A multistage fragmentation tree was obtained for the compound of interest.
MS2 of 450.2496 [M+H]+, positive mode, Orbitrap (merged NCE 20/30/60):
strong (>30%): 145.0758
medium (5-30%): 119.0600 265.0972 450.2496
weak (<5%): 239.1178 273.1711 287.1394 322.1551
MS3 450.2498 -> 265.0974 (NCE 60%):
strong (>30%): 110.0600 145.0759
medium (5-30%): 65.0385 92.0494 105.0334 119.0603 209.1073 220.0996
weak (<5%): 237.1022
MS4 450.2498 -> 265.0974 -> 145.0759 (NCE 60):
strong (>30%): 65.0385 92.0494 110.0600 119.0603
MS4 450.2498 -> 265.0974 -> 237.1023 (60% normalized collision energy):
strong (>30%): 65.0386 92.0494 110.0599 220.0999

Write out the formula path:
C25H32N5O3+ -(C9H19N3O)-> C16H13N2O2+ -(C7H4O2)-> C9H9N2+
C25H32N5O3+ -(C9H19N3O)-> C16H13N2O2+ -(CO)-> C15H13N2O+
Top-ranked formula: C25H31N5O3. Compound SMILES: Cc1ccc2nc(COc3ccccc3C(=O)NCCCN3CCCC(C(N)=O)C3)cn2c1.
